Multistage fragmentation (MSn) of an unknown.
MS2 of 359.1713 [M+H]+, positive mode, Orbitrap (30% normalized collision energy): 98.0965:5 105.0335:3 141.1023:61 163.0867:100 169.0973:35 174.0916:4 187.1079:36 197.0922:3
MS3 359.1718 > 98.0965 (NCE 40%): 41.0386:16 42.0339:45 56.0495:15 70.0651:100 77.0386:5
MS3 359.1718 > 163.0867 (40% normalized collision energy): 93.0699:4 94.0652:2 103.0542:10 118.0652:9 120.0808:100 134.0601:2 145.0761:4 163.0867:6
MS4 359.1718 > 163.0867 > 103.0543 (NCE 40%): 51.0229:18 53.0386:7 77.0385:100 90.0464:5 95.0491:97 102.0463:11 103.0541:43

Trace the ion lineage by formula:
C18H23N4O4+ -(C12H11N3O4)-> C6H12N+
C18H23N4O4+ -(C9H12N2O3)-> C9H11N2O+ -(CH4N2O)-> C8H7+
{"formula": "C18H22N4O4", "smiles": "CCC1(CC)NC(=O)N(CC(=O)Nc2ccc3c(c2)C(=O)NCC3)C1=O"}
